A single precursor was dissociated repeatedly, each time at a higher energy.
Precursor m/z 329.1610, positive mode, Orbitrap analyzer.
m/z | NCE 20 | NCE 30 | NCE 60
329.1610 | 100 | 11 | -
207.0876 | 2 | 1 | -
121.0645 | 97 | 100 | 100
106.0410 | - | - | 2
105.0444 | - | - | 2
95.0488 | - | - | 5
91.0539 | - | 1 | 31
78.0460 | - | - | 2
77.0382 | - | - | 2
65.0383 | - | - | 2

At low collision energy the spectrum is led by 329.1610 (C17H21N4O3+); at high energy, 121.0645 (C8H9O+) takes over.
{"adduct": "[M+H]+", "formula": "C17H20N4O3", "smiles": "COc1cccc(CNC(=O)c2cc(N3CCOCC3)ncn2)c1"}
